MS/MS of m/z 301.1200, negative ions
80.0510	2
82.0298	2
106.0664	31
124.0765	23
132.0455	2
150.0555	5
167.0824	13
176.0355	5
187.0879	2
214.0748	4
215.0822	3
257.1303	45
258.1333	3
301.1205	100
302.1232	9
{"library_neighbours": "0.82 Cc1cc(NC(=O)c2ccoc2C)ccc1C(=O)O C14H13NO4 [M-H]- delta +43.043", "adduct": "[M-H]-", "candidate_formulas": "C16H18N2O4 (+2.1 ppm), C14H23FN2S2 (-4.6 ppm), C12H22F3O3P (+4.7 ppm); 41 CHNOPSFCl formulas within 10 ppm", "formula": "C16H18N2O4", "fragments": "257.1303 C15H17N2O2-; 124.0765 C7H10NO-; 106.0664 C7H8N-", "smiles": "Cc1ccc(C(=O)O)cc1NC(=O)c1nc(C(C)C)oc1C", "instrument": "Bruker timsTOF Pro 2", "collision_energy": "stepped 20/40/60 eV"}
